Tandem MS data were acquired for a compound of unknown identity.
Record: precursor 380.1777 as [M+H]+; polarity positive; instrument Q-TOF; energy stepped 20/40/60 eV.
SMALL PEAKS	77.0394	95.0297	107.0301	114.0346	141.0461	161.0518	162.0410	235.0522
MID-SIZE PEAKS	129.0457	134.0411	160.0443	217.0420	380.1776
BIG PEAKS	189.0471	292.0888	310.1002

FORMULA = C22H22FN3O2
SMILES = CC(C)C(C)N(C(=O)c1nn(-c2ccc(F)cc2)ccc1=O)c1ccccc1
